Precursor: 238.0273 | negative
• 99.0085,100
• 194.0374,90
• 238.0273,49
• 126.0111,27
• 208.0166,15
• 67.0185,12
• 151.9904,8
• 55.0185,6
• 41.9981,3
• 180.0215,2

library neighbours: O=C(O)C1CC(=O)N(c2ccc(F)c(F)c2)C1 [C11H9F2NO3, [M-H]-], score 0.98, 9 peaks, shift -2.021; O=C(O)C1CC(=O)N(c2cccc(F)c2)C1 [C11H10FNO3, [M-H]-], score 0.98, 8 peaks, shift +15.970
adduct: [M-H]-
neutral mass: 239.0349
formula: C11H10ClNO3
name: 1-(4-chlorophenyl)-5-oxopyrrolidine-3-carboxylic acid
smiles: O=C(O)C1CC(=O)N(c2ccc(Cl)cc2)C1
instrument: Orbitrap ID-X
collision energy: stepped or merged NCE 20/30/60
